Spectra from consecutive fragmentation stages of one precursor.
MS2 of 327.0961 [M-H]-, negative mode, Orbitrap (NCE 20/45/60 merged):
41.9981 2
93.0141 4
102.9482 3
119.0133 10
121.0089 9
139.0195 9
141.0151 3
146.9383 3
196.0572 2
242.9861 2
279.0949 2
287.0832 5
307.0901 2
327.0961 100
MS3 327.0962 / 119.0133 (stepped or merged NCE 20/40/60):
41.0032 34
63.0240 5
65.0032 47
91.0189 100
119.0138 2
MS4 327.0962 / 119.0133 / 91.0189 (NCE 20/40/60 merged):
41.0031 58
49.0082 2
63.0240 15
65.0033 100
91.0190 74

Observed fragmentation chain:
C15H14F3N2O3-, minus C8H11F3N2O gives C7H3O2-, minus CO gives C6H3O-
formula	C15H15F3N2O3
smiles	O=C(c1cc(O)ccc1C(F)(F)F)N1CCN(C2CC2)C(=O)C1
